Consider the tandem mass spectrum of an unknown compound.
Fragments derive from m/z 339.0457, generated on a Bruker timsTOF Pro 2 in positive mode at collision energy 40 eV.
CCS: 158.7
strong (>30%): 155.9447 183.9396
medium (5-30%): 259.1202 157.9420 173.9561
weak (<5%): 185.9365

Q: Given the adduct [M+H]+, what is the neutral mass? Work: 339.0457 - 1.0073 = 338.0384 Da.
Elemental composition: C13H15BrN4O2, +1.7 ppm, RDBE 8.
Assigned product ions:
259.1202 C13H15N4O2+, loss of hydrogen bromide (BrH)
183.9396 C6H3BrNO+, loss of C7H13N3O
155.9447 C5H3BrN+, loss of C8H13N3O2
Which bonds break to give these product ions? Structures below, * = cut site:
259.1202 *c1cccnc1C(=O)N1CCC2C(C1)NC(=O)N2C
183.9396 *C(=O)c1ncccc1Br
155.9447 *c1ncccc1Br
Hence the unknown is CN1C(=O)NC2CN(C(=O)c3ncccc3Br)CCC21, corresponding to C13H15BrN4O2.
